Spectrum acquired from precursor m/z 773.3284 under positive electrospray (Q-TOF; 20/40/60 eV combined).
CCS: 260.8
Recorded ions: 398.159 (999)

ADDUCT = [2M+Na]+
FORMULA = C21H21N5O2
FRAGMENTS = 398.159 C21H21N5NaO2+
